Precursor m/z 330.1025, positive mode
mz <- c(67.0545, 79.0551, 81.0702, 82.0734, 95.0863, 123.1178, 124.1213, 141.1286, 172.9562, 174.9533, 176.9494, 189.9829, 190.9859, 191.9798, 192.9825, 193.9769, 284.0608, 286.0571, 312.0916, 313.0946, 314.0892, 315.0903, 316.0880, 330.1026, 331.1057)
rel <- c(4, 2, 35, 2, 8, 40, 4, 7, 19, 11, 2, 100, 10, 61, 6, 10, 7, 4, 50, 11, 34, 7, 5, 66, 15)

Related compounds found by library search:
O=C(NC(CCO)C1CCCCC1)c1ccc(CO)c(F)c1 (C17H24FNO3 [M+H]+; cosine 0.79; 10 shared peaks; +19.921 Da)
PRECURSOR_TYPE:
[M+H]+
Calc. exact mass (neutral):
329.0949
Formulas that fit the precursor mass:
C23H11N3 (-0.2 ppm), C16H21Cl2NO2 (+0.9 ppm), C9H21Cl2N7S (-1.2 ppm), C9H20ClN5O4S (+8.4 ppm); 64 CHNOPSFCl formulas within 10 ppm
Elemental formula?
C16H21Cl2NO2
Which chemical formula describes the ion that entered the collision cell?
C16H22Cl2NO2+
Fragmentation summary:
312.0916 C16H20Cl2NO+, 189.9829 C7H6Cl2NO+, 123.1178 C9H15+
Can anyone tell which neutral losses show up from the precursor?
H2O (water) to 312.0916
Substructures:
amide, alcohol, benzene ring, aryl chloride
Please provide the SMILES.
C(CCO)(NC(=O)c1ccc(Cl)cc1Cl)C1CCCCC1
Compound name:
2,4-dichloro-N-(1-cyclohexyl-3-hydroxypropyl)benzamide
MS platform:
Bruker timsTOF Pro 2
CE:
20 eV
CCS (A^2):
175.6
